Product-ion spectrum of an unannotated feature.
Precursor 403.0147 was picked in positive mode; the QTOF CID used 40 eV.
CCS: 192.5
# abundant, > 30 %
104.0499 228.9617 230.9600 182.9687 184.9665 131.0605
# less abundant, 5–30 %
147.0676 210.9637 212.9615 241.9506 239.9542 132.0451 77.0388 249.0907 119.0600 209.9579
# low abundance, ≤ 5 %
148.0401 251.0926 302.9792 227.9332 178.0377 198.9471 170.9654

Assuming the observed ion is [M+H]+, M is 403.0147 - 1.0073 = 402.0074 Da.
Elemental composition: C15H11BrN6O3, -0.4 ppm, RDBE 13.
So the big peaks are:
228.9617 C7H6BrN2O2+, loss of C8H6N4O
182.9687 C7H6BrN+, loss of C8H6N5O3
147.0676 C7H7N4+, loss of C8H5BrN2O3
77.0388 C6H5+, loss of C9H7BrN6O3; phenyl
Fragmentation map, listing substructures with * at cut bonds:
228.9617 *C(=O)Nc1ccc([N+](*)=O)cc1Br
147.0676 *n1nnc(-c2ccccc2)n1
77.0388 *c1ccccc1
Result: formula C15H11BrN6O3, SMILES c1(-c2nnn(CC(=O)Nc3ccc([N+](=O)[O-])cc3Br)n2)ccccc1
